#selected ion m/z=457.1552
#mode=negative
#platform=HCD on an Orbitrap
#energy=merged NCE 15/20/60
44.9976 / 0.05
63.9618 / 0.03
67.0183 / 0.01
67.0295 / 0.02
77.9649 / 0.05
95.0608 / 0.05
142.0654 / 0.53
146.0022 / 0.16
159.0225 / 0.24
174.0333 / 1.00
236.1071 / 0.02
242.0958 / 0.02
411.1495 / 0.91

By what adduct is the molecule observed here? [M+HCOO]-
Neutral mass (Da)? 412.1569
Candidate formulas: C21H24N4O3S (+0.2 ppm), C15H25N8O2PS (+2.7 ppm), C18H30F2O4S2 (+4.0 ppm), C10H26F2N6O7S (+4.4 ppm), C21H27ClF2N2S (+4.5 ppm); 80 CHNOPSFCl formulas within 5 ppm
Formula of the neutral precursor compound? C21H24N4O3S
MS2 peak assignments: 411.1495 C21H23N4O3S-; 95.0608 C5H7N2-; 77.9649 NO2S-
Enter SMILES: CCn1cnc(S(=O)(=O)N2CCC(C(=O)Nc3cccc4ccccc34)CC2)c1
Assigned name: 1-[(1-ETHYL-1H-IMIDAZOL-4-YL)SULFONYL]-N-(NAPHTHALEN-1-YL)PIPERIDINE-4-CARBOXAMIDE
